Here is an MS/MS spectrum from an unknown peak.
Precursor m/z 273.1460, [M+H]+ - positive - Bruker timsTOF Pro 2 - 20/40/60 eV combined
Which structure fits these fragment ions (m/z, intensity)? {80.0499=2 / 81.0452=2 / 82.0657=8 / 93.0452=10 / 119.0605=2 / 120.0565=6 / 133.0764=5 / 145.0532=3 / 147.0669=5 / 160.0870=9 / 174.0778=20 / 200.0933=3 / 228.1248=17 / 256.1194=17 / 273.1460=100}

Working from [M+H]+: M = 273.1460 - 1.0073 = 272.1387 Da.
The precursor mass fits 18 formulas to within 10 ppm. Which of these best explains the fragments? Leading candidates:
C13H16N6O +0.6 ppm, 85%
C9H21FN2O6 +1.3 ppm, 34%
C13H24N2S2 +2.3 ppm, 29%
C10H17FN6O2 -3.6 ppm, 22%
Peak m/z 160.0870 is consistent with C9H10N3+, a subformula of C13H16N6O but not of C9H21FN2O6.
We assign C13H16N6O, which fits the MS/MS peaks best (+0.6 ppm; RDBE = 9).
Explained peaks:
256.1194 C13H14N5O+, loss of ammonia (H3N)
228.1248 C12H14N5+, loss of formamide (or NH3 + CO) (CH3NO)
174.0778 C8H8N5+, loss of C5H9NO
160.0870 C9H10N3+, loss of C4H7N3O
93.0452 C5H5N2+, loss of C8H12N4O
Identification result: 1-[6-(1H-pyrazol-1-yl)pyrazin-2-yl]piperidine-4-carboxamide (C13H16N6O) with SMILES c1cnn(-c2cncc(N3CCC(C(N)=O)CC3)n2)c1.
